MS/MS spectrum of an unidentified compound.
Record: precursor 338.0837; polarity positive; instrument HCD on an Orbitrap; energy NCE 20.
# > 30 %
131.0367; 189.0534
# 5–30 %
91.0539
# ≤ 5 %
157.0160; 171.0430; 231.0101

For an [M+H]+ ion, the uncharged species has mass 338.0837 - 1.0073 = 337.0764 Da.
We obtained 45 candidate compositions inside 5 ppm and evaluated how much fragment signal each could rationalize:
C14H16ClN5OS 0.0 ppm, 100%
C13H16N5O2PS +0.6 ppm, 100%
C9H13F2N7O3S -1.3 ppm, 100%
C11H11N7O6 -2.0 ppm, 100%
Candidates C14H16ClN5OS and C11H11N7O6 share identical fragment coverage; final call C14H16ClN5OS (0.0 ppm, RDBE 9).
Breaking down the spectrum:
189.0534 C6H10ClN4O+, loss of C8H7NS
157.0160 C6H6ClN2O+, loss of C8H11N3S
131.0367 C5H8ClN2+, loss of C9H9N3OS
91.0539 C7H7+, loss of C7H10ClN5OS; benzyl/tropylium
Likely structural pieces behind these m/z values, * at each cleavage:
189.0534 *NNC(=O)c1c(Cl)c(C)nn1C
157.0160 *C(=O)c1c(Cl)c(C)nn1C
131.0367 *c1c(Cl)c(C)nn1C
91.0539 *Cc1ccccc1
Formula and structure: C14H16ClN5OS; n1(C)nc(C)c(Cl)c1C(=O)NNC(=S)NCc1ccccc1
